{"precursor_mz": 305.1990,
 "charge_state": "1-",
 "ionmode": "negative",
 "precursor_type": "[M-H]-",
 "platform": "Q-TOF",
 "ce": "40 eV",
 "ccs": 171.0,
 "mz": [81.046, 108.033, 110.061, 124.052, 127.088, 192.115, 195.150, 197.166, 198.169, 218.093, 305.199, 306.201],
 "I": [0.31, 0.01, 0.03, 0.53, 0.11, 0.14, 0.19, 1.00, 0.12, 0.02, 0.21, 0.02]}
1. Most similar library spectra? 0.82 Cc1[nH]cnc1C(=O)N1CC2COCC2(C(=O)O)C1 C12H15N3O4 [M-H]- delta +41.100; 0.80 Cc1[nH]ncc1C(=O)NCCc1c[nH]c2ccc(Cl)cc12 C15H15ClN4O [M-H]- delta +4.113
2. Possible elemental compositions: C16H26N4O2 (+2.3 ppm), C14H31N2O3P (-3.1 ppm), C11H27ClN8 (+5.1 ppm); 11 CHNOPSFCl formulas within 10 ppm
3. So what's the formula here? C16H26N4O2
4. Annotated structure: Cc1nc(C(=O)N2CCC(C(=O)NC(C)C(C)C)CC2)c[nH]1
